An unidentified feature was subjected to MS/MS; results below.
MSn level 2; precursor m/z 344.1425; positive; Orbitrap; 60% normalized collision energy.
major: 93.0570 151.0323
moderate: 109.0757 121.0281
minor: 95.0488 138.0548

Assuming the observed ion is [M+H]+, M is 344.1425 - 1.0073 = 343.1352 Da.
Candidate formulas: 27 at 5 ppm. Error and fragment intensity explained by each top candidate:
C17H23ClFNO3 +0.5 ppm, 97%
C18H21N3O2S -0.7 ppm, 100%
C16H23FNO4P +1.0 ppm, 97%
C12H24Cl2FN5O +3.0 ppm, 96%
C15H22FN3O3S -4.0 ppm, 100%
Coverage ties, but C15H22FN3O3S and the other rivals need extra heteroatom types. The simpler C18H21N3O2S is right (-0.7 ppm; RDBE 10).
Major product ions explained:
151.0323 C7H7N2S+, loss of C11H15NO2
138.0548 C7H8NO2+, loss of C11H14N2S
121.0281 C7H5O2+, loss of C11H17N3S
109.0757 C6H9N2+, loss of C12H13NO2S
93.0570 C6H7N+, loss of C12H15N2O2S
Parts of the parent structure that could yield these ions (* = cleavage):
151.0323 *C(=S)NCc1cccnc1
138.0548 *NC(=O)c1ccc(O*)cc1
121.0281 *Oc1ccc(C(*)=O)cc1
109.0757 *NCc1cccnc1
The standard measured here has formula C18H21N3O2S and structure CC(C)COc1ccc(C(=O)NC(=S)NCc2cccnc2)cc1.
